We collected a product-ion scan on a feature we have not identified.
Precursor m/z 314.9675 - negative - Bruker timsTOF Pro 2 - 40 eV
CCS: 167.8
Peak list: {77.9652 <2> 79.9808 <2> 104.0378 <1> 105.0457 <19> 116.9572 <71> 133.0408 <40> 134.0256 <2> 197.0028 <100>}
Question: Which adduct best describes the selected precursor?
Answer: [M-H]-
Question: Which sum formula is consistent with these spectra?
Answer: C11H9ClN2O3S2
Question: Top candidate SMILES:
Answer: NS(=O)(=O)c1ccc(NC(=O)c2sccc2Cl)cc1
